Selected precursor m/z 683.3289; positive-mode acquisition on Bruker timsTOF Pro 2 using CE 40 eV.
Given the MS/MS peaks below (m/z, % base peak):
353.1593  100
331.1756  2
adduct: [2M+Na]+
formula: C17H22N4O3
precursor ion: C34H44N8NaO6+
